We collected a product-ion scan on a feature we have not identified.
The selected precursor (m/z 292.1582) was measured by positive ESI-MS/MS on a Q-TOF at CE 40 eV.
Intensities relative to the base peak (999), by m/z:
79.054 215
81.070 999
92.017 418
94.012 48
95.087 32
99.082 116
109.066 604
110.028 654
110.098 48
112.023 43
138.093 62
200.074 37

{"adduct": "[M+H]+", "formula": "C13H25NO4S", "smiles": "CC(C)(C)S(=O)(=O)CCNC(=O)C1(O)CCCCC1"}
